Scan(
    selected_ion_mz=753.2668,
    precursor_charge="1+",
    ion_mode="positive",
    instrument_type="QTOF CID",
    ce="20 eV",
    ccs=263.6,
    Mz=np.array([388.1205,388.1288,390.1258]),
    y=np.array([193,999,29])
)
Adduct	[2M+Na]+
Neutral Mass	365.1376
Formula	C20H19N3O4
